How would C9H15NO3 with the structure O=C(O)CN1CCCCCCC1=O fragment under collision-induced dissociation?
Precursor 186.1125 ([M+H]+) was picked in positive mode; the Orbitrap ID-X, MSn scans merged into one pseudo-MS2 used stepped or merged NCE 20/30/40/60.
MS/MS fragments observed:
**minor (below 5%)** 67.0541 [C5H7+] 68.0494 [C4H6N+] 79.0541 [C6H7+] 81.0697 [C6H9+] 83.0853 [C6H11+] 93.0698 [C7H9+] 95.0854 [C7H11+] 99.0802 [C6H11O+] 116.0703 [C5H10NO2+]
**moderate (5-30%)** 42.0338 [C2H4N+] 44.0494 [C2H6N+] 55.0177 [C3H3O+] 55.0541 [C4H7+] 58.0286 [C2H4NO+] 70.0650 [C4H8N+] 96.0807 [C6H10N+] 168.1022 [C9H14NO2+] 186.1127 [C9H16NO3+]
**major (above 30% of base peak)** 112.1120 [C7H14N+] 140.1069 [C8H14NO+]
